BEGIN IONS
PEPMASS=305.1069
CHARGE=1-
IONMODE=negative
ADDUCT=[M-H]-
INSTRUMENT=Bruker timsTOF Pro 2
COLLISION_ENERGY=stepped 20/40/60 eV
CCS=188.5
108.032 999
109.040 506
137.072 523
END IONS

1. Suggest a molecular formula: C14H18N4O2S
2. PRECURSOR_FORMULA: C14H17N4O2S-
3. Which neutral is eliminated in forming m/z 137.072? C7H8N2OS
4. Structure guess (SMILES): CCOc1ncccc1NC(=O)NC(C)c1nc(C)cs1
